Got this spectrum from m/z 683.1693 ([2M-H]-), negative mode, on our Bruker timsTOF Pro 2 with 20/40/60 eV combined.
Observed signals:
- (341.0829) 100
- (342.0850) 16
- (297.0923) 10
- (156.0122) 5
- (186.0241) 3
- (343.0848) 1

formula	C14H18N2O6S
smiles	S(N)(=O)(=O)c1ccc(OC)c(C(=O)N2CCC(C)(C(=O)O)C2)c1
